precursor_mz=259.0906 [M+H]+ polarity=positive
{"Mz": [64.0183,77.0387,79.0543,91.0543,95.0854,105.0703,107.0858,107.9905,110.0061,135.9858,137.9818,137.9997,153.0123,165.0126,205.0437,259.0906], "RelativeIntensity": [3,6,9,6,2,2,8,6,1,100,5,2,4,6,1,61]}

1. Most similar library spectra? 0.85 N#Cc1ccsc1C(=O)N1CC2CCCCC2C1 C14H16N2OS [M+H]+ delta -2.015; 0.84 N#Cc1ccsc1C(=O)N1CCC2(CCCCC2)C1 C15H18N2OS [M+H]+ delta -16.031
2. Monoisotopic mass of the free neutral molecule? 258.0827
3. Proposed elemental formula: C14H14N2OS
4. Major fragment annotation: 135.9858 C6H2NOS+; 107.0858 C8H11+; 91.0543 C7H7+; 79.0543 C6H7+; 77.0387 C6H5+
5. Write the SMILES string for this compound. N#Cc1ccsc1C(=O)N1CC2CC=CCC2C1
6. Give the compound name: 2-(2,3,3a,4,7,7a-hexahydro-1H-isoindole-2-carbonyl)thiophene-3-carbonitrile
7. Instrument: Bruker timsTOF Pro 2
8. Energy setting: 20/40/60 eV combined
9. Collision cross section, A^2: 156.4
